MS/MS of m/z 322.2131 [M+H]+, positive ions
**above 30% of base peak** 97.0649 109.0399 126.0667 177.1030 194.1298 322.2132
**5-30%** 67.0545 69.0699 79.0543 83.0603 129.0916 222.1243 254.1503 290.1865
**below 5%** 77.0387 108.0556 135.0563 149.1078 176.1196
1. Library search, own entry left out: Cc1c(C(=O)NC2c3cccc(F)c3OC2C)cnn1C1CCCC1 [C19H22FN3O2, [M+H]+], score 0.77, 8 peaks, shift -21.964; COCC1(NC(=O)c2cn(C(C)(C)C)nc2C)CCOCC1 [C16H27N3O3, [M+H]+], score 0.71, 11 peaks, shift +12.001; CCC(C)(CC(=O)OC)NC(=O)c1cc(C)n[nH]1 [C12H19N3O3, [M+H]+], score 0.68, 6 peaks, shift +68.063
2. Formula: C17H27N3O3
3. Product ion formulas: 290.1865 C16H24N3O2+; 254.1503 C12H20N3O3+; 194.1298 C10H16N3O+; 177.1030 C10H13N2O+; 126.0667 C5H8N3O+; 109.0399 C5H5N2O+; 97.0649 C6H9O+; 69.0699 C5H9+
4. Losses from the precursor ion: CH4O (methanol) to 290.1865
5. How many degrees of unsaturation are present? 6
6. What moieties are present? amide; methoxy; pyrazole
7. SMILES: COCC1(NC(=O)c2cc(C)n(C(C)C3CC3)n2)CCOCC1
8. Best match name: 1-(1-cyclopropylethyl)-N-[4-(methoxymethyl)oxan-4-yl]-5-methyl-1H-pyrazole-3-carboxamide
9. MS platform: Bruker timsTOF Pro 2
10. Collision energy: stepped 20/40/60 eV
11. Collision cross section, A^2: 179.1
